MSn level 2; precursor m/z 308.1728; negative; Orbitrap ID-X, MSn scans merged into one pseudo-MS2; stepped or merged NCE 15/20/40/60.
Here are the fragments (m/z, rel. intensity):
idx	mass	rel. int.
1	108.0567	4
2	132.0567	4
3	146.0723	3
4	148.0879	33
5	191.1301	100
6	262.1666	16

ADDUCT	[M+HCOO]-
CANDIDATE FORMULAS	C13H21N5O (-0.1 ppm), C13H29NS2 (+1.7 ppm), C10H22FN5O2 (-4.4 ppm)
FORMULA	C13H21N5O
NEUTRAL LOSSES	CH2O2 (formic acid from the adduct) to 262.1666
SMILES	CCNC(=O)N1CC(c2n[nH]c(C)n2)C(C2CC2)C1
